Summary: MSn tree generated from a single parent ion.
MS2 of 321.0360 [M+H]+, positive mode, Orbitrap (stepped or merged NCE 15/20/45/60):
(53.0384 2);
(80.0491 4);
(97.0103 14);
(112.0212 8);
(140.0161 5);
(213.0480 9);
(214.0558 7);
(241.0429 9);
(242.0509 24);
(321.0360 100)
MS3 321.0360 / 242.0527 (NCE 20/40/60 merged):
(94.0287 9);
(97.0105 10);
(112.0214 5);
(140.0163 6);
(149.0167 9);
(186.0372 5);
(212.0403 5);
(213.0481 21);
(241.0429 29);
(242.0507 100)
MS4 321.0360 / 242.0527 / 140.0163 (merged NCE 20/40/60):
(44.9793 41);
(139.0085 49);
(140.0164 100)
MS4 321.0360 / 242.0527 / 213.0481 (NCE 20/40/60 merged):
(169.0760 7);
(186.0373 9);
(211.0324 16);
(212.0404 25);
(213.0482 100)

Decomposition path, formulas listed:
C14H13N2O3S2+, minus CH3O2S gives C13H10N2OS+, minus C7H4N gives C6H6NOS+
C14H13N2O3S2+, minus CH3O2S gives C13H10N2OS+, minus CHO gives C12H9N2S+
FORMULA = C14H12N2O3S2
SMILES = c1(Nc2nc(-c3ccoc3)cs2)ccc(S(C)(=O)=O)cc1
